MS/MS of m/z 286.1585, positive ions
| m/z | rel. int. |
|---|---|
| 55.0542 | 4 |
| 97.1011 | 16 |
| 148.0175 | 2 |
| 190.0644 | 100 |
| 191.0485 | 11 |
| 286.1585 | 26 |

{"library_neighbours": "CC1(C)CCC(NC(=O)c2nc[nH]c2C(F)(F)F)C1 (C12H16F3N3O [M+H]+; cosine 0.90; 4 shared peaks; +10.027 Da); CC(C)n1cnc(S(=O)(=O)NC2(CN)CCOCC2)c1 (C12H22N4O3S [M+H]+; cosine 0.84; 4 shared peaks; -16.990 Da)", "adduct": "[M+H]+", "candidate_formulas": "C13H23N3O2S (+0.4 ppm), C12H25ClFNO3 (+1.8 ppm), C10H21F2N3O4 (+4.2 ppm); 10 CHNOPSFCl formulas within 5 ppm", "formula": "C13H23N3O2S", "fragments": "190.0644 C6H12N3O2S+; 97.1011 C7H13+; 55.0542 C4H7+", "rdbe": "4", "smiles": "CC(C)n1cnc(S(=O)(=O)NC2CCCC2(C)C)c1", "instrument": "Orbitrap ID-X", "collision_energy": "NCE 20"}
